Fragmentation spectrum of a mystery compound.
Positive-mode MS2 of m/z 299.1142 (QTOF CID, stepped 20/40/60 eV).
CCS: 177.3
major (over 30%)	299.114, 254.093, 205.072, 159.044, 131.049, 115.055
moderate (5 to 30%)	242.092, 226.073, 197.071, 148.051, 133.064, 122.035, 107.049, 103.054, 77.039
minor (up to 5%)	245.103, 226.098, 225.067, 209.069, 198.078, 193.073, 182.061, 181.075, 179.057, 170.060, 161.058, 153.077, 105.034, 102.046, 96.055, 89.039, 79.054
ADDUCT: [M+H]+
NEUTRAL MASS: 298.1066
PRECURSOR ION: C15H15N4O3+
FRAGMENTS: 254.093 C14H12N3O2+, 205.072 C9H9N4O2+, 159.044 C10H7O2+, 131.049 C9H7O+, 115.055 C9H7+
NEUTRAL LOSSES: CH3NO (formamide (or NH3 + CO)) to 254.093
DIAGNOSTIC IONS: 77.039 = phenyl
FORMULA: C15H14N4O3
RDBE: 11
GROUPS: amide; benzene ring; pyrazole
SMILES: n1(CC(N)=O)cc(NC(=O)C2=Cc3ccccc3OC2)cn1
NAME: N-[1-(carbamoylmethyl)-1H-pyrazol-4-yl]-2H-chromene-3-carboxamide
